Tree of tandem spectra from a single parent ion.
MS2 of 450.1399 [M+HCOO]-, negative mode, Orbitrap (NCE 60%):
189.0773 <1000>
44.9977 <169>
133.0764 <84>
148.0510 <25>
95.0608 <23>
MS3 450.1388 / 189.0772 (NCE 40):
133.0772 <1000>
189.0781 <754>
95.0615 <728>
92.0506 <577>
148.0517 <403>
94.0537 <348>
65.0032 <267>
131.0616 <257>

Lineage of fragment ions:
C20H19F3N5O4-, minus C11H10F3NO3 gives C9H9N4O-
FORMULA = C19H18F3N5O2
SMILES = Cc1cc(C)n(-c2ccc(=O)n(CCNC(=O)c3cccc(C(F)(F)F)c3)n2)n1
